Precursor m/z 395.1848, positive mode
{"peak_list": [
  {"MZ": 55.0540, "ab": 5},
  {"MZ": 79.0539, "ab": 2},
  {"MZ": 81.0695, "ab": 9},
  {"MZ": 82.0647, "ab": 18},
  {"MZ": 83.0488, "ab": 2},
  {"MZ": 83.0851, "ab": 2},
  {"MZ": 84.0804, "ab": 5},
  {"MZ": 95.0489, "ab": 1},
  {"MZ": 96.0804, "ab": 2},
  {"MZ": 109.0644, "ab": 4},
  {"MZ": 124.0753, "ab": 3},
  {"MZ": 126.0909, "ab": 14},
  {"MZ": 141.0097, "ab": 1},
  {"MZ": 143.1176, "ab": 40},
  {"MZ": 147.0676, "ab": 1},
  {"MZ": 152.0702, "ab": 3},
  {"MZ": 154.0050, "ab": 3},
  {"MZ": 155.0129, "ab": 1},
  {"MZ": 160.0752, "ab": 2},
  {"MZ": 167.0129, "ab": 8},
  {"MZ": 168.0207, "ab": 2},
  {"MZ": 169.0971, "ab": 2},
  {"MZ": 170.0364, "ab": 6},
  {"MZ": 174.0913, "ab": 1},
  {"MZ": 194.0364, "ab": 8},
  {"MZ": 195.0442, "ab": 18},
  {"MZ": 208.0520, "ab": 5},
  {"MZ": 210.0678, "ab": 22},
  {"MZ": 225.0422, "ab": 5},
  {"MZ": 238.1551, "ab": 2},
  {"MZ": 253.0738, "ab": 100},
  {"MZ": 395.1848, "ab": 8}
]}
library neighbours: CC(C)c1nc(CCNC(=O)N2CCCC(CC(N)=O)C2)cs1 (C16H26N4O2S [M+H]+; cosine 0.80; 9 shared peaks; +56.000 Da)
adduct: [M+H]+
candidate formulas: C19H27ClN4O3 (+0.9 ppm), C16H28ClFN4O4 (-2.0 ppm), C21H27FO6 (-4.2 ppm), C14H27ClF4N4O2 (+4.2 ppm); 53 CHNOPSFCl formulas within 5 ppm
formula: C19H27ClN4O3
smiles: O=C(N)CC1CCN(C(=O)NC2CCN(c3cc(Cl)ccc3OC)C2)CC1
instrument: Orbitrap ID-X
collision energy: stepped or merged NCE 20/30/60
